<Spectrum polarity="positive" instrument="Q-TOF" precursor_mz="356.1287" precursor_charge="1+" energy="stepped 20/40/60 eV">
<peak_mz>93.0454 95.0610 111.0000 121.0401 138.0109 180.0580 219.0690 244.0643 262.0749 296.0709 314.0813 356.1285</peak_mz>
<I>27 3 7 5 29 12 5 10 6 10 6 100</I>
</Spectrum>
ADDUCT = [M+H]+
FORMULA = C18H18ClN5O
SMILES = Cc1cnc(C(=O)Nc2cnn(-c3ccccc3Cl)c2C(C)C)cn1
NAME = N-[1-(2-chlorophenyl)-5-(propan-2-yl)-1H-pyrazol-4-yl]-5-methylpyrazine-2-carboxamide
